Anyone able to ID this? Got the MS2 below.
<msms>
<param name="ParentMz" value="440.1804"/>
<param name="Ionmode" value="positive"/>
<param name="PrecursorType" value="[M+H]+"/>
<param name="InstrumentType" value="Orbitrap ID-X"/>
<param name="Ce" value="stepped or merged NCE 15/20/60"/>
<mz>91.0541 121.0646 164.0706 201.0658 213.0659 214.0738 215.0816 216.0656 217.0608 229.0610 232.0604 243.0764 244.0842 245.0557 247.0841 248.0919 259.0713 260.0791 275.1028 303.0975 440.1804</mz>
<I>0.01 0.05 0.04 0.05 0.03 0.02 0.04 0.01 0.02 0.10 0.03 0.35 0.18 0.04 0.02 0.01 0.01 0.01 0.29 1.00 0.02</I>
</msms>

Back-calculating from [M+H]+, 440.1804 - 1.0073 yields a neutral mass of 439.1731 Da.
Mass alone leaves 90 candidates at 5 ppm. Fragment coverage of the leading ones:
C17H26N7O5P -0.4 ppm, 100%
C16H22FN9O5 +0.8 ppm, 100%
C18H26ClN7O4 -0.8 ppm, 100%
C21H27F2N3O3S -2.3 ppm, 100%
C23H25N3O6 -2.8 ppm, 100%
Tie-break: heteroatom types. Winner C23H25N3O6 (-2.8 ppm, RDBE 13); runner-up C17H26N7O5P needs more element kinds.
With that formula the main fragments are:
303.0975 C15H15N2O5+, loss of C8H11NO
275.1028 C14H15N2O4+, loss of C9H11NO2
245.0557 C12H9N2O4+, loss of C11H17NO2
244.0842 C13H12N2O3+, loss of C10H14NO3
243.0764 C13H11N2O3+, loss of C10H15NO3
229.0610 C12H9N2O3+, loss of C11H17NO3
215.0816 C12H11N2O2+, loss of C11H15NO4
201.0658 C11H9N2O2+, loss of C12H17NO4
121.0646 C8H9O+, loss of C15H17N3O5
Which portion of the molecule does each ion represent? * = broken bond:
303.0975 *C(=O)Cn1nc(-c2cc(OC)c(OC)c(OC)c2)ccc1=O
275.1028 *Cn1nc(-c2cc(OC)c(OC)c(OC)c2)ccc1=O
121.0646 *Cc1cccc(OC)c1
Formula C23H25N3O6 - structure COc1cc(-c2ccc(=O)n(CC(=O)NCc3cccc(OC)c3)n2)cc(OC)c1OC.
